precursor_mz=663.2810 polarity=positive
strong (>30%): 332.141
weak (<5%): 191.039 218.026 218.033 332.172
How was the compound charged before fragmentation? [2M+H]+
Formula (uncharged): C17H21N3O2S
Which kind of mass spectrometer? Bruker timsTOF Pro 2
Energy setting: 40 eV
